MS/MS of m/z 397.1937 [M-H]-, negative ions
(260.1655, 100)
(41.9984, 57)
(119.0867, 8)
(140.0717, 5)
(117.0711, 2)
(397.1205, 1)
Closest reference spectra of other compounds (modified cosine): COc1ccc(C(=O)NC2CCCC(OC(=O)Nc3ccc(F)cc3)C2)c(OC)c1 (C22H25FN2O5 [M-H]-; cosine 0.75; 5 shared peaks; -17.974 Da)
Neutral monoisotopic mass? 398.2006
Q: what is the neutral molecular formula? C23H27FN2O3
What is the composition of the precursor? C23H26FN2O3-
Assign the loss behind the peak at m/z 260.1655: C7H4FNO
Indicative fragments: 41.9984 = cyanate
Which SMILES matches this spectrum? CCC(C(=O)NC1CCCC(OC(=O)Nc2ccc(F)cc2)C1)c1ccccc1
Which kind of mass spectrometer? Orbitrap ID-X, MSn scans merged into one pseudo-MS2
Collision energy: merged NCE 15/20/40/60
